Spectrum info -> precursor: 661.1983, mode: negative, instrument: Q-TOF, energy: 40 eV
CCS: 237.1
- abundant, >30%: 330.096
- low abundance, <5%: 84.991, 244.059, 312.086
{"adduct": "[2M-H]-", "neutral_mass": "331.1031", "formula": "C15H16F3NO4", "fragments": "330.096 C15H15F3NO4-", "smiles": "O=C(O)CCCNC(=O)C1CC1c1ccccc1OC(F)(F)F", "name": "4-({2-[2-(trifluoromethoxy)phenyl]cyclopropyl}formamido)butanoic acid"}
